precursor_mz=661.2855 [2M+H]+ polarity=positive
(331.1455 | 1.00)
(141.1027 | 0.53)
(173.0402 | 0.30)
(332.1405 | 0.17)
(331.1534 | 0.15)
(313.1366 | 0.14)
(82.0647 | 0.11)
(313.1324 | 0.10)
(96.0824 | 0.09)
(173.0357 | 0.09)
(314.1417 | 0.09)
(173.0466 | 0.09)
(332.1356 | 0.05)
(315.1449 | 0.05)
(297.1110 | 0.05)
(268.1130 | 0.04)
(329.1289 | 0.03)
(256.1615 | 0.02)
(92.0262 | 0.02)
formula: C18H19FN2O3
fragments: 331.1455 C18H20FN2O3+, 173.0402 C11H6FO+, 141.1027 C7H13N2O+
smiles: NC(=O)CC1(O)CCCN(C(=O)c2ccc(F)c3ccccc23)C1
instrument: Bruker timsTOF Pro 2
collision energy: 40 eV
ccs: 242.6
